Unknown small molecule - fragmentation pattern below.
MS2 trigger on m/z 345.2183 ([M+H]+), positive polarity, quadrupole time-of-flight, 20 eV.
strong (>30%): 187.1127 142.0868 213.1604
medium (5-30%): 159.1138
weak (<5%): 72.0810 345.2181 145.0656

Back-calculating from [M+H]+, 345.2183 - 1.0073 yields a neutral mass of 344.2110 Da.
At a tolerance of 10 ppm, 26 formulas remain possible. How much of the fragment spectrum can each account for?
C11H30FN6O3P +2.7 ppm, 55%
C20H28N2O3 +3.0 ppm, 100%
C10H26F2N8O3 +4.2 ppm, 75%
C18H25FN6 -4.2 ppm, 51%
C20H28N2O3 accounts for the largest share of fragment intensity and is selected (+3.0 ppm, RDBE 8).
Proposed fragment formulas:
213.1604 C11H21N2O2+, loss of C9H8O
187.1127 C13H15O+, loss of C7H14N2O2
159.1138 C7H15N2O2+, loss of C13H14O
142.0868 C7H12NO2+, loss of C13H17NO
72.0810 C4H10N+, loss of C16H19NO3
Formula C20H28N2O3 - structure c12ccccc1oc(C(NC(=O)N1CC(C)C(CO)C1)C(C)C)c2C.
